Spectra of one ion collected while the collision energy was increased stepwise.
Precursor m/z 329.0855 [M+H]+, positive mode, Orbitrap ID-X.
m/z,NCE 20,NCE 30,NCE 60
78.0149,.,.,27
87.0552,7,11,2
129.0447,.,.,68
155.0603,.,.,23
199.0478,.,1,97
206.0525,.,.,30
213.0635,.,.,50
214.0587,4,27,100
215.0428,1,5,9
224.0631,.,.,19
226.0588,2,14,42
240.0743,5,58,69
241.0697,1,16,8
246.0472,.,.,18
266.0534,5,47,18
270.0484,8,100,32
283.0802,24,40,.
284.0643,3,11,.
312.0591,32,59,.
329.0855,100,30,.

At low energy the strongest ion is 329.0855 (C13H12F3N4O3+), but at high energy 214.0587 (C9H7F3N3+) outgrows it.
FRAGMENTS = 312.0591 C13H9F3N3O3+, 284.0643 C12H9F3N3O2+, 283.0802 C12H10F3N4O+, 270.0484 C11H7F3N3O2+, 266.0534 C12H7F3N3O+, 246.0472 C12H6F2N3O+, 240.0743 C11H9F3N3+, 226.0588 C10H7F3N3+
FORMULA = C13H11F3N4O3
SMILES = NC(=O)CC(Nc1nc(C(F)(F)F)nc2ccccc12)C(=O)O
NAME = 3-carbamoyl-2-{[2-(trifluoromethyl)quinazolin-4-yl]amino}propanoic acid
